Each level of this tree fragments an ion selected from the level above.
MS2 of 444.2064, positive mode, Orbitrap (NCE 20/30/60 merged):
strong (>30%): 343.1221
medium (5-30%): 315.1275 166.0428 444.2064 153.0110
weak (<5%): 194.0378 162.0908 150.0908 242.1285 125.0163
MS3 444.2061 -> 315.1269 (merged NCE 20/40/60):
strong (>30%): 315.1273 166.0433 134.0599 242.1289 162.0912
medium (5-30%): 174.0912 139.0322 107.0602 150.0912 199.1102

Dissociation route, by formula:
C22H30N5O3S+ -(C6H11NO2)-> C16H19N4OS+
- So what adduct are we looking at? [M+H]+
- Elemental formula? C22H29N5O3S
- Compound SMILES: C1CCC(CNC(=O)CSc2cc(N3CCN(c4cccc(OC)c4)CC3)ncn2)O1
- Any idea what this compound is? 2-({6-[4-(3-METHOXYPHENYL)PIPERAZIN-1-YL]PYRIMIDIN-4-YL}SULFANYL)-N-[(OXOLAN-2-YL)METHYL]ACETAMIDE
